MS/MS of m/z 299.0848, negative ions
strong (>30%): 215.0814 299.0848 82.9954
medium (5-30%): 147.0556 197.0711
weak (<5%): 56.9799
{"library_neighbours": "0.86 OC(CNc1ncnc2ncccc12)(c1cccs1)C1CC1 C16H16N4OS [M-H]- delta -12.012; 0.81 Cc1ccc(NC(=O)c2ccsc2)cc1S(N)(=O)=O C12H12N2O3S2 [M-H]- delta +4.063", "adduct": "[M-H]-", "formula": "C16H16N2O2S", "precursor_ion": "C16H15N2O2S-", "smiles": "c1(C(=O)Nc2cccc(NC(=O)C3CC3)c2C)cccs1", "instrument": "Orbitrap ID-X", "collision_energy": "merged NCE 20/30/60"}
